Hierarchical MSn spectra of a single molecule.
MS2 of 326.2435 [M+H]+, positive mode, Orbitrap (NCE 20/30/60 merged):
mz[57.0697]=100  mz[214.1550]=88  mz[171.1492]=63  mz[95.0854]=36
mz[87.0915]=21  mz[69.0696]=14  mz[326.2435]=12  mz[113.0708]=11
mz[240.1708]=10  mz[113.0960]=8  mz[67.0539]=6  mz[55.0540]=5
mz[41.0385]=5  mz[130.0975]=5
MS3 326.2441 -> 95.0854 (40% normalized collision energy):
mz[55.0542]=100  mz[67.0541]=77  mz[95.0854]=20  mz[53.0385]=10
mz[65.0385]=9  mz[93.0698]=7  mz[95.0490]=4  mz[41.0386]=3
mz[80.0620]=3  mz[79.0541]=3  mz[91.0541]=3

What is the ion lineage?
C17H32N3O3+ -(C10H21N3O3)-> C7H11+
FORMULA	C17H31N3O3
SMILES	CC1(C)CC(NC(=O)N2CCN(C(=O)C(C)(C)C)CC2)CCO1
